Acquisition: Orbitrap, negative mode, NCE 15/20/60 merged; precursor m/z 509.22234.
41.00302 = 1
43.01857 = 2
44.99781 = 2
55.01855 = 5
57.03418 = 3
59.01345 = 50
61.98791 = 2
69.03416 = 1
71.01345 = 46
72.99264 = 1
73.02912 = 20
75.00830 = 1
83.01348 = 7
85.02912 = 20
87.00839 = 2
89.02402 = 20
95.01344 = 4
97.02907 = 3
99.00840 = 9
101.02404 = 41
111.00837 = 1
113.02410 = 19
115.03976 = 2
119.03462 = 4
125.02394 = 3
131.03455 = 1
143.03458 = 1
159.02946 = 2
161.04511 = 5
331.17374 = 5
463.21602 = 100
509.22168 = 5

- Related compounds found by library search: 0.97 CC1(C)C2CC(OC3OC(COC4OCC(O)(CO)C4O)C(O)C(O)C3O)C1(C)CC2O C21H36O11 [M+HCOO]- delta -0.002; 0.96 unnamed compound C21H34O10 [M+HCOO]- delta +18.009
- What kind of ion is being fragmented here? [M+HCOO]-
- MolecularFormula: C21H36O11
- What's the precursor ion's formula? C22H37O13-
- What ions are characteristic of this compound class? 113.02410 = hexuronic-acid or hexose ring fragment, 59.01345 = acetate or sugar cross-ring ion
- What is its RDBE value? 4
- Which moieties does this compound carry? alcohol, glycoside
- SMILES: CC12CCC(C(OC3OC(COC4OCC(O)(CO)C4O)C(O)C(O)C3O)C1)C(C)(C)O2
